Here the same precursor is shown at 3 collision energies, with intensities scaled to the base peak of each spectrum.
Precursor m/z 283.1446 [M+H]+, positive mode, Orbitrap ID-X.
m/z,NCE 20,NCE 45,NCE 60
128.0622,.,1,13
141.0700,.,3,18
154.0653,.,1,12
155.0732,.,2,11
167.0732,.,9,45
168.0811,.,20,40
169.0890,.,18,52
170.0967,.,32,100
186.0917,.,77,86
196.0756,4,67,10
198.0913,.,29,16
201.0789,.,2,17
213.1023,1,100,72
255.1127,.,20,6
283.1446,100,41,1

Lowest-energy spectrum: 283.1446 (C17H19N2O2+) on top. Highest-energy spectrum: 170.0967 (C12H12N+) on top.
1. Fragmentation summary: 255.1127 C15H15N2O2+, 213.1023 C13H13N2O+, 198.0913 C13H12NO+, 196.0756 C13H10NO+, 170.0967 C12H12N+, 169.0890 C12H11N+, 168.0811 C12H10N+, 167.0732 C12H9N+
2. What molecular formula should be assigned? C17H18N2O2
3. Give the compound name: 5-(3-methylphenyl)-N-(oxolan-3-yl)pyridine-3-carboxamide
4. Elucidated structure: Cc1cccc(-c2cncc(C(=O)NC3CCOC3)c2)c1
